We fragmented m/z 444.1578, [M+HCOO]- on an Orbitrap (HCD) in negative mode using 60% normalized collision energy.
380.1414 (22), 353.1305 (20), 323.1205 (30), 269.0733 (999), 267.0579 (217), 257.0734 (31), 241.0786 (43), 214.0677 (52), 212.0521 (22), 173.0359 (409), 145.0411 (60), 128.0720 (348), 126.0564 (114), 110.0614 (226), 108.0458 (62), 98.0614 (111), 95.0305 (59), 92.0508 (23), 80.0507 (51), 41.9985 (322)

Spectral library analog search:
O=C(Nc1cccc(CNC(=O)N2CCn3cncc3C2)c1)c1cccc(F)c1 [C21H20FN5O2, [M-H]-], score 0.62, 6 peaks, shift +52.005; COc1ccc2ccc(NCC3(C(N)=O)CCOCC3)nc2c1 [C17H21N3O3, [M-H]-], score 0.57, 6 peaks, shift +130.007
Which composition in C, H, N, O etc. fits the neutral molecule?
C21H22FN3O4
What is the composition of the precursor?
C22H23FN3O6-
Note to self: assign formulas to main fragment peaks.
269.0733 C15H10FN2O2-, 173.0359 C9H5N2O2-, 128.0720 C6H10NO2-, 110.0614 C6H8NO-, 41.9985 CNO-
Key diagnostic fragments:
41.9985 = cyanate
Enter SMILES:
NC(=O)C1(CNC(=O)c2cccc(NC(=O)c3ccc(F)cc3)c2)CCOCC1
